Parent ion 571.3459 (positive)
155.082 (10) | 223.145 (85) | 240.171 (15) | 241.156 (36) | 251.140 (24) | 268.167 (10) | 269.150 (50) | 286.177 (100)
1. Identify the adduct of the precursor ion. [2M+H]+
2. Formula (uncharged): C13H23N3O4
3. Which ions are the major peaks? 286.177 C13H24N3O4+; 269.150 C13H21N2O4+; 223.145 C12H19N2O2+
4. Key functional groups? carboxylic acid; amide; urea; piperidine
5. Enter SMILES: CC(C)CC(NC(=O)C1CCCN(C(N)=O)C1)C(=O)O
6. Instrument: Bruker timsTOF Pro 2
7. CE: 40 eV
8. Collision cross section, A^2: 228.0
